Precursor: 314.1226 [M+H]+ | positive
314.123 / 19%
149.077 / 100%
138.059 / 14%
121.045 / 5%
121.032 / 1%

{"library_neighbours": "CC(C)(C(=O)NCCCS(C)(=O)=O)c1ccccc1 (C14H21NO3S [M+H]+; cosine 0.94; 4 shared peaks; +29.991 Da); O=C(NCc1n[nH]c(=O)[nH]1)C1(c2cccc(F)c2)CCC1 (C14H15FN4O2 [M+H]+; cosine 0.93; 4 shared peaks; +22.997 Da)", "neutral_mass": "313.1148", "formula": "C15H20FNO3S", "smiles": "CS(=O)(=O)CCCNC(=O)C1(c2ccc(F)cc2)CCC1", "instrument": "Bruker timsTOF Pro 2", "collision_energy": "20 eV", "ccs": "167.7"}
